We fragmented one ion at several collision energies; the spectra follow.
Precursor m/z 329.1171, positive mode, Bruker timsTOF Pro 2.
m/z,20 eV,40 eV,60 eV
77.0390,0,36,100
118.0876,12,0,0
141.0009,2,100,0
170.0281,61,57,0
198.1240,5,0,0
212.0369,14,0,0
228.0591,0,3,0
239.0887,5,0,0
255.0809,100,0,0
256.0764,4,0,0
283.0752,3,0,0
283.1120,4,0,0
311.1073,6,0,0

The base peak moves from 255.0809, C11H15N2O3S+, at the lowest energy to 77.0390, C6H5+, at the highest.
1. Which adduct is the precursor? [M+H]+
2. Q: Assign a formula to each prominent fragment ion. 255.0809 C11H15N2O3S+, 212.0369 C9H10NO3S+, 170.0281 C7H8NO2S+, 141.0009 C6H5O2S+, 118.0876 C5H12NO2+, 77.0390 C6H5+
3. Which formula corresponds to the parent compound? C14H20N2O5S
4. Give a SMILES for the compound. c1ccccc1S(=O)(=O)NCCC(=O)NC(C)C(=O)OCC
5. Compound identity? ethyl 2-(3-benzenesulfonamidopropanamido)propanoate
